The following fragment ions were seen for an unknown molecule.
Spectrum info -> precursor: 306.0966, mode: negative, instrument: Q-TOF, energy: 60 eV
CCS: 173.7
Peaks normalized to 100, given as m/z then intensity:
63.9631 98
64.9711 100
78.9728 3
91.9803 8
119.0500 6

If [M-H]- is correct, the neutral compound is 306.0966 + 1.0073 = 307.1039 Da.
Got 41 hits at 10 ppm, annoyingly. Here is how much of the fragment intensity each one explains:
C16H18FNO2S -1.1 ppm, 100%
C11H21N3O3S2 +4.7 ppm, 100%
C13H19F2NO3S -4.9 ppm, 100%
Fragment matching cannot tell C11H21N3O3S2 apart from C16H18FNO2S; the correct formula is C16H18FNO2S (-1.1 ppm, RDBE 8).
Main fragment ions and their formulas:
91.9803 CH2NO2S-, loss of C15H15F
64.9711 HO2S-, loss of C16H16FN
63.9631 O2S-, loss of C16H17FN
We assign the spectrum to 1-(4-fluorophenyl)-N-(3-phenylpropyl)methanesulfonamide, formula C16H18FNO2S, SMILES O=S(=O)(Cc1ccc(F)cc1)NCCCc1ccccc1.
